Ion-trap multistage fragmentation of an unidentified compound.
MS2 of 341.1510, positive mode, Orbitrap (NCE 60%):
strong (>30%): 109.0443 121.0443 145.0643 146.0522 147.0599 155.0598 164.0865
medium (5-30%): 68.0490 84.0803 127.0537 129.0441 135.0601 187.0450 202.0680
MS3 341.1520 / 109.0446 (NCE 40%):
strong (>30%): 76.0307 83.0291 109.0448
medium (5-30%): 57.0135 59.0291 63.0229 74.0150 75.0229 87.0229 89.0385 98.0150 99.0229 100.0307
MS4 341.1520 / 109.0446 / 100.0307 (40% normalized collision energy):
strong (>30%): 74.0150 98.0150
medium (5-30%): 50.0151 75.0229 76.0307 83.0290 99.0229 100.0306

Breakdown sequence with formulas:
C17H18FN6O+, minus C10H12N6O gives C7H6F+
Which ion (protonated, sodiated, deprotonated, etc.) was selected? [M+H]+
Formula: C17H17FN6O
Report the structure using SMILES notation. Cn1cc(-c2cn(C(C(=O)NC3CC3)c3ccc(F)cc3)nn2)cn1
